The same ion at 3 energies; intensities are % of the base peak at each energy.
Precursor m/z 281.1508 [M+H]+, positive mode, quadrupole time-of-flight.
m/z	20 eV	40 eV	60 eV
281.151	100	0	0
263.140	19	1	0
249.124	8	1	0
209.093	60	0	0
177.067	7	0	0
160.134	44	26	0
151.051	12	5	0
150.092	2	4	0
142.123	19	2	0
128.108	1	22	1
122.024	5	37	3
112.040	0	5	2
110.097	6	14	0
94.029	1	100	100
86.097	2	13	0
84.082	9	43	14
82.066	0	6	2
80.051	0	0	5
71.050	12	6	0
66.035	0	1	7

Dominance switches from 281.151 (C14H21N2O4+) to 94.029 (C5H4NO+) across the collision energy range.
Question: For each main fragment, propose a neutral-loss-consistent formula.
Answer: 263.140 C14H19N2O3+, 209.093 C10H13N2O3+, 160.134 C8H18NO2+, 151.051 C7H7N2O2+, 142.123 C8H16NO+, 128.108 C7H14NO+, 122.024 C6H4NO2+, 110.097 C7H12N+
Question: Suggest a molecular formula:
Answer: C14H20N2O4
Question: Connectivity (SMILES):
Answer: COCC1CN(C(=O)c2ncccc2O)CC(C)(C)O1
